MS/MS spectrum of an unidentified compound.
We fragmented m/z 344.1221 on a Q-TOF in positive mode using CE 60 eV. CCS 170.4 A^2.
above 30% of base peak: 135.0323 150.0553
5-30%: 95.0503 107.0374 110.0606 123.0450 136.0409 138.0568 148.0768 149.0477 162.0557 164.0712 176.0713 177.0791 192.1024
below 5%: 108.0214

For [M+H]+ the neutral molecule weighs 344.1221 - 1.0073 = 343.1148.
Within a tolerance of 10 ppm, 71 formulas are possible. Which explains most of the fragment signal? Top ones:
C15H16F3N3O3 +1.3 ppm, 100%
C10H14FN9O4 -1.3 ppm, 100%
C13H13N9O3 +2.0 ppm, 100%
C11H18N7O4P -2.8 ppm, 100%
C12H18ClN7O3 -3.3 ppm, 100%
Candidates C15H16F3N3O3 and C13H13N9O3 explain the spectrum equally; C15H16F3N3O3 is correct (+1.3 ppm, RDBE 8).
Peak-by-peak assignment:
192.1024 C11H14NO2+, loss of C4H3F3N2O
150.0553 C8H8NO2+, loss of C7H9F3N2O
149.0477 C8H7NO2+, loss of C7H10F3N2O
110.0606 C6H8NO+, loss of C9H9F3N2O2
For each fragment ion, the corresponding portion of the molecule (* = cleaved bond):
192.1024 *CN1CC(C)Oc2ccc(OC)cc21
Verdict: 6-methoxy-2-methyl-4-{[3-(2,2,2-trifluoroethyl)-1,2,4-oxadiazol-5-yl]methyl}-3,4-dihydro-2H-1,4-benzoxazine, formula C15H16F3N3O3, SMILES COc1ccc2c(c1)N(Cc1nc(CC(F)(F)F)no1)CC(C)O2.
